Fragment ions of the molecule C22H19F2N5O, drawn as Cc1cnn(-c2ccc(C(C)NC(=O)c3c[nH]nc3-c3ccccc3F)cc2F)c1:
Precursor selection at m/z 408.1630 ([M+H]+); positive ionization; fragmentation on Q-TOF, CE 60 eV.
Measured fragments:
TALL (30-100%): 148.056 161.064 189.046 203.098. MEDIUM (5-30%): 101.039 115.055 122.051 135.058 156.081 168.069 176.087 188.075.
